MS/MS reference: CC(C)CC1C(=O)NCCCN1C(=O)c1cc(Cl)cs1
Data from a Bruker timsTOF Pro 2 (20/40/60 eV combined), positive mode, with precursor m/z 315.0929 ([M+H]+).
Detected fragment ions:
MZ	72.9845	116.9563	144.9513	153.1390	173.9777	202.0091	287.0985	315.0936
relative abundance	25	32	999	26	49	375	329	31
ion	-	C4H2ClS+	C5H2ClOS+	C9H17N2+	C6H5ClNOS+	C8H9ClNOS+	C13H20ClN2OS+	C14H20ClN2O2S+
Ion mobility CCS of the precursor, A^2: 172.2
